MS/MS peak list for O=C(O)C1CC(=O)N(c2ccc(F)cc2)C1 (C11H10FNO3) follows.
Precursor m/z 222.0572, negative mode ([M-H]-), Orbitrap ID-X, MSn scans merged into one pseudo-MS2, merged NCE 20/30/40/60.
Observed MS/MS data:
m=41.9983;h=22 / m=99.0084;h=33 / m=110.0410;h=100 / m=136.0203;h=20 /
m=164.0514;h=42 / m=178.0669;h=43 / m=192.0461;h=24 / m=222.0565;h=25
